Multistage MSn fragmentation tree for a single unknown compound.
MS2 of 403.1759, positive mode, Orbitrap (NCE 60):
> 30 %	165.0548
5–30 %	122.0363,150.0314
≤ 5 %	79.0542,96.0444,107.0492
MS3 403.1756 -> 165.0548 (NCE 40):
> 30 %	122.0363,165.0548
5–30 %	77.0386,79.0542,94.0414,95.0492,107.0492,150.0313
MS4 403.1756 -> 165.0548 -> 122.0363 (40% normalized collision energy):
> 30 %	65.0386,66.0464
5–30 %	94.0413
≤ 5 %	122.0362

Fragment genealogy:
C22H27O7+ -(C13H18O4)-> C9H9O3+ -(C2H3O)-> C7H6O2+
{"adduct": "[M+H]+", "formula": "C22H26O7", "smiles": "CCCC1=CC2=C(CO1)C(=O)C(C)(OC(=O)c1c(C)cc(OC)cc1O)C(O)C2"}
